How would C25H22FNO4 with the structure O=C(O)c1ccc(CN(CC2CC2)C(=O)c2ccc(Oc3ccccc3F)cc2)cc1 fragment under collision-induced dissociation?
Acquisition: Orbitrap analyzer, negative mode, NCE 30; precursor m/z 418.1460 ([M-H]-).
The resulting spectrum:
[(111.025,11%) / (167.050,33%) / (211.040,4%) / (280.133,30%) / (374.155,100%) / (418.144,37%)]
